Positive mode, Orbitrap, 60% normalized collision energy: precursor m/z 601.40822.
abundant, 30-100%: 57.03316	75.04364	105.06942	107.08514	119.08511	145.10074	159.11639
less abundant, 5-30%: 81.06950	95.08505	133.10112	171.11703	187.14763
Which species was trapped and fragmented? [M+H-H2O]+
Candidate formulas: C29H61ClF2N4O3S (-1.0 ppm), C31H60FN4O3PS (+1.2 ppm), C36H58O8 (-2.7 ppm), C39H61Cl2F (-3.1 ppm); 105 CHNOPSFCl formulas within 5 ppm
So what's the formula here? C36H58O8
Give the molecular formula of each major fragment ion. 159.11639 C12H15+; 145.10074 C11H13+; 119.08511 C9H11+; 107.08514 C8H11+; 105.06942 C8H9+; 95.08505 C7H11+; 75.04364 C3H7O2+; 57.03316 C3H5O+
What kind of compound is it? Prenol lipids
Predicted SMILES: C12(C)CCC(OC3OC(C)C(O)C(O)C3O)C(C)(CO)C1CCC1(C)C2C=CC23OCC4(CCC(C)(C)CC42)C(O)CC13C
Genus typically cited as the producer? Bupleurum
